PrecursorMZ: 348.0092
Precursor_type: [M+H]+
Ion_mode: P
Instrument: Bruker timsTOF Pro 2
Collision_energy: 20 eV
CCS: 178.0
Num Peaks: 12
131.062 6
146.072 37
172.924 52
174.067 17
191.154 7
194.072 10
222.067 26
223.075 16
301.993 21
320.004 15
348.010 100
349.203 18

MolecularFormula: C13H10BrN5O2. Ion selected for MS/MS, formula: C13H11BrN5O2+. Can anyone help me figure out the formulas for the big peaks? 172.924 C5H2BrO2+. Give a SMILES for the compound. Cc1ccc(-n2cnnn2)cc1NC(=O)c1ccc(Br)o1.
